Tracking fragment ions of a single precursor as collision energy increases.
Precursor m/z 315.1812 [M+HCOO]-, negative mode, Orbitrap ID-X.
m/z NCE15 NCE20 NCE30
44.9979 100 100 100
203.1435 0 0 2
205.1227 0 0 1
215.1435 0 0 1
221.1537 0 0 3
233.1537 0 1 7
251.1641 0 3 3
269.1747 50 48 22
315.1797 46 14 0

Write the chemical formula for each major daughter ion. 269.1747 C15H25O4-
Determine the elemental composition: C15H26O4
NP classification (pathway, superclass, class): Terpenoids; Sesquiterpenoids; Drimane sesquiterpenoids
Top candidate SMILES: CC1(C)CCCC2(C)C1C(O)C=C(CO)C2(O)CO
Title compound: 12-Hydroxy-6-epi-albrassitriol
Q: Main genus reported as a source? Aspergillus
